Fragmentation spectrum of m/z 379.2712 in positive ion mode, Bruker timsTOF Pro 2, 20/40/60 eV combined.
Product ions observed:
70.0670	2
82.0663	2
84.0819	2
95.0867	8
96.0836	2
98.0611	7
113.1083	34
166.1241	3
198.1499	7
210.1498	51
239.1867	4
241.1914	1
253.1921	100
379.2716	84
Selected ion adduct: [M+H]+. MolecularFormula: C20H34N4O3. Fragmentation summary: 253.1921 C14H25N2O2+; 210.1498 C12H20NO2+; 113.1083 C6H13N2+; 98.0611 C5H8NO+; 95.0867 C7H11+. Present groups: amide; alcohol; tertiary amine. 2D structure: CC(C)(C)c1nc(CN2CCCN(C(=O)C(O)C3CCCCC3)CC2)no1.
